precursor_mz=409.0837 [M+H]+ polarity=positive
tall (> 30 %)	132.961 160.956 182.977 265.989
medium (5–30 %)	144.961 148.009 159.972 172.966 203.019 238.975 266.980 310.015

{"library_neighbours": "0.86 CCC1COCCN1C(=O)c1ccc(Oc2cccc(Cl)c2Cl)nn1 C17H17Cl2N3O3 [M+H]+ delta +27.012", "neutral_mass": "408.0756", "candidate_formulas": "C16H23Cl2N2O4P (-2.0 ppm), C18H18Cl2N4O3 (+2.0 ppm), C12H23F2N2O5PS2 (+2.5 ppm), C17H17F4O5P (+3.6 ppm); 248 CHNOPSFCl formulas within 10 ppm", "formula": "C18H18Cl2N4O3", "fragments": "310.015 C13H10Cl2N3O2+, 265.989 C11H6Cl2N3O+, 160.956 C6H3Cl2O+, 144.961 C6H3Cl2+, 132.961 C5H3Cl2+", "smiles": "CCCC1C(=O)NCCN1C(=O)c1ccc(Oc2cccc(Cl)c2Cl)nn1", "instrument": "Bruker timsTOF Pro 2", "collision_energy": "60 eV", "ccs": "195.2"}
